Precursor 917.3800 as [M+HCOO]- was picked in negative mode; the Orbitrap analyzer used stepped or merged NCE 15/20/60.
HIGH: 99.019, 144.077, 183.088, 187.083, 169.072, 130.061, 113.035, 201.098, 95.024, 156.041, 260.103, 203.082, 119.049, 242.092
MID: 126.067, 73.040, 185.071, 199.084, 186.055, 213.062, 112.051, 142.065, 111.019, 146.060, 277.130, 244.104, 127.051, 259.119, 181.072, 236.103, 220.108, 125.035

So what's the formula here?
C42H52N10O11
Peak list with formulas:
99.019 C3H3N2O2-; 73.040 C2H5N2O-
Identify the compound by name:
Leucokinin VIII
Please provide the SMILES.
CC(NC(=O)CN)C(=O)NC(CO)C(=O)NC(Cc1ccccc1)C(=O)NC(Cc1ccc(O)cc1)C(=O)NC(CO)C(=O)NC(Cc1c[nH]c2ccccc12)C(=O)NCC(N)=O
